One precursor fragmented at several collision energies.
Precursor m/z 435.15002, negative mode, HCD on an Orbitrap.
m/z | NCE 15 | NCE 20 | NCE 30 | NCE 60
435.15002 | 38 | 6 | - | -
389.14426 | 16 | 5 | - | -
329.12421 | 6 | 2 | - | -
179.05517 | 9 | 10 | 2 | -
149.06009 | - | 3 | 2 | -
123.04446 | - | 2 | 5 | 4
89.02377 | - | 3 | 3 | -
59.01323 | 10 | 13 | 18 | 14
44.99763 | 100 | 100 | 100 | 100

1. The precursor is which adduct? [M+HCOO]-
2. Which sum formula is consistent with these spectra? C17H26O10
3. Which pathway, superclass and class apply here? Terpenoids / Monoterpenoids / Iridoids monoterpenoids
4. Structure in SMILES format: CC(=O)OC1(C)CCC2(O)C=COC(OC3OC(CO)C(O)C(O)C3O)C21
5. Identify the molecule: reptoside
